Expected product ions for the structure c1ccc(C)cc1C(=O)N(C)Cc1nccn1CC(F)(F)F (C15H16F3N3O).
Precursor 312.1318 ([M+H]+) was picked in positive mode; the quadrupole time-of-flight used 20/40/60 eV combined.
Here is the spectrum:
short [<5%] at m/z 65.0388.
tall [>30%] at m/z 312.1325 [C15H17F3N3O+]	163.0482 [C6H6F3N2+]	119.0495 [C8H7O+]	91.0544 [C7H7+].
Collision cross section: 169.2
